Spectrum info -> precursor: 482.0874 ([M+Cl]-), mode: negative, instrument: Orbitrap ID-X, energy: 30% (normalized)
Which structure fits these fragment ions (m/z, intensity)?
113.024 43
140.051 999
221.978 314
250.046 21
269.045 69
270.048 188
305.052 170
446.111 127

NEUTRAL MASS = 447.1184
FORMULA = C22H23ClFN3O2S
FRAGMENTS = 446.111 C22H22ClFN3O2S-; 140.051 C7H7FNO-
GROUPS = alcohol, urea, benzene ring, thiazole, aryl fluoride, aryl chloride
SMILES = c1ccc(-c2nc(C(C)(C)C)sc2CNC(=O)Nc2ccc(CO)c(F)c2)cc1Cl
